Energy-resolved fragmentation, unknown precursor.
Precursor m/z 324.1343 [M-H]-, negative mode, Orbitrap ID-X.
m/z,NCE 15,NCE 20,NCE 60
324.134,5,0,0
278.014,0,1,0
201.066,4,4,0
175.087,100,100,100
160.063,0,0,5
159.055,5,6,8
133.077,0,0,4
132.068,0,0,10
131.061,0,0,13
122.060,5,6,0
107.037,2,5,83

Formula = C18H19N3O3
Smiles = COc1ccc(NC(=O)Nc2ccc3c(c2)CCN3C(C)=O)cc1
Name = 1-(1-acetylindolin-5-yl)-3-(4-methoxyphenyl)urea
